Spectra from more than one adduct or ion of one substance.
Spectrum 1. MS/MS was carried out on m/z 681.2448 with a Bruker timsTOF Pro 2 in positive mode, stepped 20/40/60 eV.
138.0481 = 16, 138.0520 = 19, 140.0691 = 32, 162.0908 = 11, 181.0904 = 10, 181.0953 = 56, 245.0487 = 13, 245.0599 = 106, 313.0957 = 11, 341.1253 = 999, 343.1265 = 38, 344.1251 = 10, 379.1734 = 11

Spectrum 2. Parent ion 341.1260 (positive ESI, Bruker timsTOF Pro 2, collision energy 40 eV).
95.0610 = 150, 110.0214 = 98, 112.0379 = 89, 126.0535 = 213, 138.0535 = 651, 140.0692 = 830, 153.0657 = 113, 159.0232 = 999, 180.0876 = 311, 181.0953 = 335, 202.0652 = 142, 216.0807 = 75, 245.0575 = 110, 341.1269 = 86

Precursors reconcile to 340.1188 from 681.2448 as [2M+H]+, 340.1187 from 341.1260 as [M+H]+.
Question: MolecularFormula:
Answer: C12H19F3N4O2S
Question: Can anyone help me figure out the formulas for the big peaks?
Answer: from the [2M+H]+ precursor, 341.1253 C12H20F3N4O2S+
Question: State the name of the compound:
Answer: 1-[(1,2-dimethyl-1H-imidazol-4-yl)sulfonyl]-4-(2,2,2-trifluoroethyl)-1,4-diazepane
Question: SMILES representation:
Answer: Cc1nc(S(=O)(=O)N2CCCN(CC(F)(F)F)CC2)cn1C
